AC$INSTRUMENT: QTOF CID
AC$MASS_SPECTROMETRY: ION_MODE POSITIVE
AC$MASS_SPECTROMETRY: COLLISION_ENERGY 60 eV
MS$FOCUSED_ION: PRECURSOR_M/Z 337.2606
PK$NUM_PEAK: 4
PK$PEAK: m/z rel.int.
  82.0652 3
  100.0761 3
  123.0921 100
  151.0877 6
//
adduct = [M+H]+
neutral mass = 336.2525
precursor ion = C18H33N4O2+
fragments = 151.0877 C8H11N2O+; 123.0921 C7H11N2+; 100.0761 C5H10NO+; 82.0652 C5H8N+
diagnostic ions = 100.0761 = methylene-morpholinium
formula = C18H32N4O2
rdbe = 5
groups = amide; tertiary amine; morpholine; pyrazole
smiles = Cc1nn(C)c(C)c1CC(=O)NCC(CC(C)C)N1CCOCC1
